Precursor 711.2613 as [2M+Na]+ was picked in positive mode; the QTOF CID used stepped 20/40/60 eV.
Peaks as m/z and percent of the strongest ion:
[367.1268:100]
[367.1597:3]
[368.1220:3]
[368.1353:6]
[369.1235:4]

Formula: C18H20N2O5
Fragments: 367.1268 C18H20N2NaO5+
Rdbe: 10
